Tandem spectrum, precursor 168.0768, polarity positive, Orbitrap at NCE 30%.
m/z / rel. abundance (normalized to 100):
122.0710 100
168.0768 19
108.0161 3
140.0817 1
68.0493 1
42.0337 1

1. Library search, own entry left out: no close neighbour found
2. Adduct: [M+H]+
3. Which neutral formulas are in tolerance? C7H9N3O2 (+0.3 ppm)
4. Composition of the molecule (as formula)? C7H9N3O2
5. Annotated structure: O=C(O)C1CCCn2ncnc21
